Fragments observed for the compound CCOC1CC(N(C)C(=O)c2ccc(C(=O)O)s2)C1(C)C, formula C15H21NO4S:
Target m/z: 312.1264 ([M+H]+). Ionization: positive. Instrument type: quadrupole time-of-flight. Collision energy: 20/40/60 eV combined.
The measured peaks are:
79.0552: 8 <C6H7+>, 81.0711: 25 <C6H9+>, 82.9962: 5 <C4H3S+>, 110.9906: 38 <C5H3OS+>, 127.1126: 8 <C8H15O+>, 154.9803: 100 <C6H3O3S+>, 266.0851: 27 <C13H16NO3S+>, 312.1274: 14 <C15H22NO4S+>
Collision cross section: 172.2
